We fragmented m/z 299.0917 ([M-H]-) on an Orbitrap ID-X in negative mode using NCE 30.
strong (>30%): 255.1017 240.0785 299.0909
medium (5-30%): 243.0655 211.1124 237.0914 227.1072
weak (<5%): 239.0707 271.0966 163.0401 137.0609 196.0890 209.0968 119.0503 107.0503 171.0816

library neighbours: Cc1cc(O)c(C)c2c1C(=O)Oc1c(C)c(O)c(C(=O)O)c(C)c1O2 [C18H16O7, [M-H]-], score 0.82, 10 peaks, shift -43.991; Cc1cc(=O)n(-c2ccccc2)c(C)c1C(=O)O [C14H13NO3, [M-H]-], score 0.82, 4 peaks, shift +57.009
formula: C17H16O5
neutral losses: CO2 (carbon dioxide) to 255.1017
class: Depsides and depsidones
smiles: Cc1cc(O)c(C)c2c1Oc1c(C)c(O)cc(C)c1C(=O)O2
